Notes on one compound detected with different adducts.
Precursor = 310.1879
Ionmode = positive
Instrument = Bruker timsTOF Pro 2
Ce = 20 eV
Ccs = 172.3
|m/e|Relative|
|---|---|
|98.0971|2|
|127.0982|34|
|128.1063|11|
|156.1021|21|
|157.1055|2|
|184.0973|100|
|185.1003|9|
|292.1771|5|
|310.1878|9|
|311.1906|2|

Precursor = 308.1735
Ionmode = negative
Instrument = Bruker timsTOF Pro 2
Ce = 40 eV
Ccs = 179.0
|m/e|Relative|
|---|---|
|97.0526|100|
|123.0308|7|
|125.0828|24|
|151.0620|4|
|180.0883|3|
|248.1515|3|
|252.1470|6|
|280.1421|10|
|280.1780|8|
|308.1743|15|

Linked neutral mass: 309.1806 from 310.1879 as [M+H]+; 309.1808 from 308.1735 as [M-H]-
Formula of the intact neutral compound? C14H23N5O3. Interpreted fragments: from the [M-H]- precursor, 280.1780 C13H22N5O2-, 280.1421 C12H18N5O3-, 125.0828 C5H9N4-, 123.0308 C4H3N4O-, 97.0526 C3H5N4-. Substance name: N-(1-ethyl-3-methyl-1H-1,2,4-triazol-5-yl)-2-(3-methoxy-2-oxoazepan-1-yl)acetamide. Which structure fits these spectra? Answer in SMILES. C1CCN(CC(=O)Nc2nc(C)nn2CC)C(=O)C(OC)C1.
